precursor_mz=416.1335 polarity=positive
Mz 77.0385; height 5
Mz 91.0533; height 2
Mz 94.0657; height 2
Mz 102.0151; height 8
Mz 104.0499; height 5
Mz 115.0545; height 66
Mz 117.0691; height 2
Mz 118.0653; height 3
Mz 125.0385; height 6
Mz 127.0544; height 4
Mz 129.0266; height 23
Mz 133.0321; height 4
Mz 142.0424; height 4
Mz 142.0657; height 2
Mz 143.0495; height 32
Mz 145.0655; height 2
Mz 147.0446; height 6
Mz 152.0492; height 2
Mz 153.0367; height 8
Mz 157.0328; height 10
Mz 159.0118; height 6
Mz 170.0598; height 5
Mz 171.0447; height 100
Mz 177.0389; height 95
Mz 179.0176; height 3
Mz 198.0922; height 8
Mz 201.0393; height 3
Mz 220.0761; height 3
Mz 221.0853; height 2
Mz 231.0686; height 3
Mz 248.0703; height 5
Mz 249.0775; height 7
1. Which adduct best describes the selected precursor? [M+H]+
2. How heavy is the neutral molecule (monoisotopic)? 415.1256
3. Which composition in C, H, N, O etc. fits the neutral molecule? C20H16F3N5O2
4. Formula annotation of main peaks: 171.0447 C11H7O2+, 153.0367 C3H4F3N4+, 143.0495 C10H7O+, 125.0385 C10H5+, 115.0545 C9H7+
5. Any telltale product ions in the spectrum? 77.0385 = phenyl
6. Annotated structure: CC1=C(C(=O)Nc2ccccc2)C(c2cccc(O)c2)n2nc(C(F)(F)F)nc2N1
7. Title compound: 7-(3-hydroxyphenyl)-5-methyl-N-phenyl-2-(trifluoromethyl)-4H,7H-[1,2,4]triazolo[1,5-a]pyrimidine-6-carboxamide
8. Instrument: Bruker timsTOF Pro 2
9. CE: 60 eV
10. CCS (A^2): 197.6
